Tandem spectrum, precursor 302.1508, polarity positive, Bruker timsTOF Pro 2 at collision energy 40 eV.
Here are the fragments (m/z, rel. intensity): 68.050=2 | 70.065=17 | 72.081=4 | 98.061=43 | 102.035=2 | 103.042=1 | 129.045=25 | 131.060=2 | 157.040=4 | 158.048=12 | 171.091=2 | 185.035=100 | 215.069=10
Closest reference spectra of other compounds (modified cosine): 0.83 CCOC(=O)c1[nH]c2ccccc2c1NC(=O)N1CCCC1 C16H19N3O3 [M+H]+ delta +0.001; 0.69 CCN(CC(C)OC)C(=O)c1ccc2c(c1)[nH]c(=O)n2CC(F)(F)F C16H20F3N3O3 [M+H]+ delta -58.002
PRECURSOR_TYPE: [M+H]+
Top-ranked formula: C16H19N3O3
Major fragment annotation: 185.035 C10H5N2O2+; 158.048 C9H6N2O+; 157.040 C9H5N2O+; 129.045 C8H5N2+; 98.061 C5H8NO+; 72.081 C4H10N+; 70.065 C4H8N+
Structural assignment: [nH]1c(C(=O)OCC)c(NC(=O)N(C)CC=C)c2ccccc12
